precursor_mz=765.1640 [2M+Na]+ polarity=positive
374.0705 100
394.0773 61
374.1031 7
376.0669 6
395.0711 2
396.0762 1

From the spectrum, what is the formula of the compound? C16H19ClFN3O2S
Instrument: Bruker timsTOF Pro 2
Energy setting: 40 eV
Collision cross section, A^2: 282.1
